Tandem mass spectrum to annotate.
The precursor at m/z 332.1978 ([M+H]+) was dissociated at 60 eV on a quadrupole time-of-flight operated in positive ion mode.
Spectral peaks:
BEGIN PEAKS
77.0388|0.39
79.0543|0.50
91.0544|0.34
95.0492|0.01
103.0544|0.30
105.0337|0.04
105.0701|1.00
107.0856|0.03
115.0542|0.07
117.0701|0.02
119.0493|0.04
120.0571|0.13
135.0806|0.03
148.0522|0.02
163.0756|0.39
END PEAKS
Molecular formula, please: C18H25N3O3
What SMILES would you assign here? COc1c(C)cc(C(=O)N2CCC(N3CCNC3=O)CC2)cc1C
Compound: 1-[1-(4-methoxy-3,5-dimethylbenzoyl)piperidin-4-yl]imidazolidin-2-one
